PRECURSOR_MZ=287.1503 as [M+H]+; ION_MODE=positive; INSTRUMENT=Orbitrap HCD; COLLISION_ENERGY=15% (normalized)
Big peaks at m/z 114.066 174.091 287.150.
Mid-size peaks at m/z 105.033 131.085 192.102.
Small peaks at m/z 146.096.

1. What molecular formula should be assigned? C15H18N4O2
2. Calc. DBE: 9
3. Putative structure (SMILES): Cc1nc(CNC(=O)N2CCCC2c2ccccc2)no1
